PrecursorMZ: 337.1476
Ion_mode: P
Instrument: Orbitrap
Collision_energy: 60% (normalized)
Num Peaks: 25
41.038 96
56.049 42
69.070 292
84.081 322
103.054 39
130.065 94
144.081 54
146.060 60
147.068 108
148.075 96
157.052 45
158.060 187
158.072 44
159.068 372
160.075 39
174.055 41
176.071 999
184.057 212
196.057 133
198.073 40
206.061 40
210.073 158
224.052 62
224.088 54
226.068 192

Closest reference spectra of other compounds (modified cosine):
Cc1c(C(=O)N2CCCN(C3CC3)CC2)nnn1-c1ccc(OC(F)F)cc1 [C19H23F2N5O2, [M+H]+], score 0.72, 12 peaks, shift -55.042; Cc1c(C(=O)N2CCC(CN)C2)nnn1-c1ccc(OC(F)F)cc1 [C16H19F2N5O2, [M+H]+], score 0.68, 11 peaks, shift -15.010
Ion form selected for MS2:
[M+H]+
Molecule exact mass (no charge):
336.1398
From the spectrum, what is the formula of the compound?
C16H18F2N4O2
Top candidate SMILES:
C1CCN(C(=O)c2nnn(-c3ccc(OC(F)F)cc3)c2C)CC1
